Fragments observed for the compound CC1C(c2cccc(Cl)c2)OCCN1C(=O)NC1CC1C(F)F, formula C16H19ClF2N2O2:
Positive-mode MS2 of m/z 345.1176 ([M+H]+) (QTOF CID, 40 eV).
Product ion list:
```text
94.030 | 28
115.055 | 173
116.063 | 185 = C9H8+
117.070 | 72 = C9H9+
125.016 | 300
139.032 | 53
142.079 | 90
144.081 | 67
151.032 | 138
153.047 | 66
158.097 | 28
159.105 | 65 = C11H13N+
166.043 | 67
167.050 | 214
168.058 | 426
169.043 | 35
176.027 | 30
179.049 | 32
194.074 | 207
212.084 | 1000 = C11H15ClNO+
```
CCS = 173.8
